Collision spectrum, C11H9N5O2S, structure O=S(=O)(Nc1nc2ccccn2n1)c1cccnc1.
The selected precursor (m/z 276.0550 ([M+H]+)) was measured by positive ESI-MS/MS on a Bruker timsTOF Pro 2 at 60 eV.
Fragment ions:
67.0419:5 78.0340:29[C5H4N+] 79.0419:37[C5H5N+] 92.0372:17 93.0446:2 94.0533:44 105.0456:38 134.0598:100 135.0575:3 169.0614:2 170.0721:5
